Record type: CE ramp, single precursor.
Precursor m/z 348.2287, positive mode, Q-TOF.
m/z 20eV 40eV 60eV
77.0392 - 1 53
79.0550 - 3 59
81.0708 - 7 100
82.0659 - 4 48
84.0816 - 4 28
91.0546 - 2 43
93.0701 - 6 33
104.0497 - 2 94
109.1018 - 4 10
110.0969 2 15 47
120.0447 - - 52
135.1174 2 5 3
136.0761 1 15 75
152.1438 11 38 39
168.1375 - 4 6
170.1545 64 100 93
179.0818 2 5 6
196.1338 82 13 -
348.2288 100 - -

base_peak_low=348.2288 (C19H30N3O3+); base_peak_high=81.0708 (C6H9+)
Q: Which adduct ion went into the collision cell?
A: [M+H]+
Q: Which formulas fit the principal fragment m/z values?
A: 196.1338 C11H18NO2+; 170.1545 C10H20NO+; 152.1438 C10H18N+; 136.0761 C8H10NO+; 120.0447 C7H6NO+; 110.0969 C7H12N+; 104.0497 C7H6N+; 93.0701 C7H9+
Q: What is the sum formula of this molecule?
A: C19H29N3O3
Q: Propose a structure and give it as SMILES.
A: COc1ncccc1CCNC(=O)N1CCC(C2CCCCO2)CC1
